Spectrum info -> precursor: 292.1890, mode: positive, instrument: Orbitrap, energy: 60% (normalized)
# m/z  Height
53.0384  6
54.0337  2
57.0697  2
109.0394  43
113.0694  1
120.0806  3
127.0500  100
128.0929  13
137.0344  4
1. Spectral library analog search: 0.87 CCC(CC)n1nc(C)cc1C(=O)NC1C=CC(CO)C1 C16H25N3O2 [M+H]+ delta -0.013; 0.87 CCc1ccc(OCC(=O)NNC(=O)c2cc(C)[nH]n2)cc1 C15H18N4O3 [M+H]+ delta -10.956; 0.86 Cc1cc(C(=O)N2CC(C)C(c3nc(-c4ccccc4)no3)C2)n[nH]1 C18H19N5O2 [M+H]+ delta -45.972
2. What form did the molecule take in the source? [M+H]+
3. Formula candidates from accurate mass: C10H22FN7O2 (-0.6 ppm), C13H21N7O (+3.3 ppm), C13H29N3S2 (+4.9 ppm); 6 CHNOPSFCl formulas within 5 ppm
4. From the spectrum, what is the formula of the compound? C13H21N7O
5. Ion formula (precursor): C13H22N7O+
6. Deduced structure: Cc1cc(C(=O)Nc2nc(N(C)C)n[nH]2)nn1C(C)(C)C
7. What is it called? 1-tert-butyl-N-[3-(dimethylamino)-1H-1,2,4-triazol-5-yl]-5-methyl-1H-pyrazole-3-carboxamide
